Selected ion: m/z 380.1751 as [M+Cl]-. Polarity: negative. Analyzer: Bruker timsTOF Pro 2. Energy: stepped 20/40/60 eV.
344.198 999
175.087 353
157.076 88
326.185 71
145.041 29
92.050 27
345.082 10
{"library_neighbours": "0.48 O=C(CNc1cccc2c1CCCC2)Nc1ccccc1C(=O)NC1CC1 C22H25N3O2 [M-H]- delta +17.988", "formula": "C19H27N3O3", "neutral_losses": "ClH (hydrogen chloride) to 344.198", "smiles": "O=C(CN1CCCC(CCO)C1)Nc1ccccc1C(=O)NC1CC1"}
